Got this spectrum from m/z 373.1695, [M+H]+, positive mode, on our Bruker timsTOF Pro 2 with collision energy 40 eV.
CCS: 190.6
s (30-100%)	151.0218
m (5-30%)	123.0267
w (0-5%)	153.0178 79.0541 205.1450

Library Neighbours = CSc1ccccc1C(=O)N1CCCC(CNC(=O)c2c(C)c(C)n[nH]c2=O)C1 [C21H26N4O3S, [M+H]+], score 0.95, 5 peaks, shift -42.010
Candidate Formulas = C19H24N4O2S (+0.6 ppm), C18H28O6S (+4.2 ppm), C12H21FN10OS (+4.8 ppm), C14H22F2N8S (-9.1 ppm); 82 CHNOPSFCl formulas within 10 ppm
Formula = C19H24N4O2S
Fragments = 151.0218 C8H7OS+, 123.0267 C7H7S+
Groups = amide; thioether; benzene ring; piperidine; pyrazole
Smiles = CSc1ccc(C(=O)N2CCCC(c3n[nH]cc3C(=O)N(C)C)C2)cc1
